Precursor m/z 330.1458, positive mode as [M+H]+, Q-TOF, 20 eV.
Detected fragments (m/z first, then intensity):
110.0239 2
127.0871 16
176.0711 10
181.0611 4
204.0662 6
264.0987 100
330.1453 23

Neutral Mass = 329.1376
Precursor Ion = C17H20N3O4+
Fragments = 264.0987 C12H14N3O4+; 176.0711 C10H10NO2+; 127.0871 C6H11N2O+
Formula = C17H19N3O4
Rdbe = 10
Groups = amide, imide
Smiles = Cc1cc(CN(C)C(=O)CN2C(=O)C3C4C=CC(C4)C3C2=O)no1
